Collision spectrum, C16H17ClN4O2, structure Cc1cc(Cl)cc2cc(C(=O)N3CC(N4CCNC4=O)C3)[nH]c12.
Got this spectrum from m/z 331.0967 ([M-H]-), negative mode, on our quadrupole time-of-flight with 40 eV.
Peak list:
[85.041, 39](C3H5N2O-)  [163.020, 260]  [164.027, 999](C9H7ClN-)  [184.065, 50]  [189.022, 74](C10H6ClN2-)  [191.015, 64]  [192.023, 88](C10H7ClNO-)  [205.029, 69]  [206.038, 191](C11H9ClNO-)  [218.037, 70](C12H9ClNO-)  [219.033, 691](C11H8ClN2O-)  [221.049, 92](C11H10ClN2O-)  [233.048, 49](C12H10ClN2O-)  [244.066, 65](C13H11ClN3-)  [245.049, 157](C13H10ClN2O-)  [288.092, 63](C15H15ClN3O-)
Ion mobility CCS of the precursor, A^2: 182.9
